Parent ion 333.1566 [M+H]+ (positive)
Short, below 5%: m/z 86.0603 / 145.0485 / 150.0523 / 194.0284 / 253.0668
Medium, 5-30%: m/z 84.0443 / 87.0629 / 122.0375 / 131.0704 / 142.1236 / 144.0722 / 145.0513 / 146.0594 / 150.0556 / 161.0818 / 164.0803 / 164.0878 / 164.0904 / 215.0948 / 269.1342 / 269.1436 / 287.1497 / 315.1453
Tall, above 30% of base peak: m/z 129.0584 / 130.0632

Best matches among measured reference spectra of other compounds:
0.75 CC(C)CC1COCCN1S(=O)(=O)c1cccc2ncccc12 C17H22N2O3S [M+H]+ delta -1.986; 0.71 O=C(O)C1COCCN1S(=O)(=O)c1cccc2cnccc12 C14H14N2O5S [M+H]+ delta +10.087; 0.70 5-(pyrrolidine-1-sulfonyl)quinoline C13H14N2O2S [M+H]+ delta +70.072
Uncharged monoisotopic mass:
332.1485
Which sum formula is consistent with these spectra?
C16H20N4O4
Write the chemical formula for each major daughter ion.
315.1453 C16H19N4O3+, 287.1497 C15H19N4O2+, 215.0948 C11H11N4O+, 150.0556 C8H8NO2+, 145.0513 C7H5N4+
Elucidated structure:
CCCC(C(=O)O)n1ccc(NC(=O)c2noc3c2CCCC3)n1
Instrument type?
Bruker timsTOF Pro 2
Collision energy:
40 eV
Collision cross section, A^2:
184.3
